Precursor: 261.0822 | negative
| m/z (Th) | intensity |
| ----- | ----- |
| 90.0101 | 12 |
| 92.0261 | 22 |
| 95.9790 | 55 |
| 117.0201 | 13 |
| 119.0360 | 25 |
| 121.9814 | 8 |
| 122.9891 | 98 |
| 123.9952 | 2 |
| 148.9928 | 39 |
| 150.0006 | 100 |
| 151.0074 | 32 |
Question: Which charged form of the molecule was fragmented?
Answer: [M-H]-
Question: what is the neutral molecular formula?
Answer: C12H14N4OS
Question: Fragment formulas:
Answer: 148.9928 C5HN4S-; 119.0360 C5H3N4-; 117.0201 C5HN4-
Question: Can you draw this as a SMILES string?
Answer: c1ncc2[nH]c(SCC3CC4CCC3O4)nc2n1
Question: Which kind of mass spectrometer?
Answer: Bruker timsTOF Pro 2
Question: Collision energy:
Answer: 60 eV
Question: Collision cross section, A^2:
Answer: 160.7
